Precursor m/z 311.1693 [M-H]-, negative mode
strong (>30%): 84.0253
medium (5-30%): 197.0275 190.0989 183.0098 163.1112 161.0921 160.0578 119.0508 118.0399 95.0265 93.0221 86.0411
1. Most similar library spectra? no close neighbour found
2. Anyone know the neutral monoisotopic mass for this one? 312.1762
3. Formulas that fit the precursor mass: C15H22F2N4O (+1.3 ppm), C10H20N10O2 (-1.6 ppm), C15H30F2S2 (+2.8 ppm), C13H27F2N2O2P (-4.0 ppm), C15H25FN4S (-5.8 ppm); 25 CHNOPSFCl formulas within 10 ppm
4. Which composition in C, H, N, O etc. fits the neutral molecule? C15H22F2N4O
5. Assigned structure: Cn1cc(NC(=O)N2CCC(F)(F)C2)c(C2CCCCC2)n1
6. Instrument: Bruker timsTOF Pro 2
7. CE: 60 eV
8. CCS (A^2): 178.7
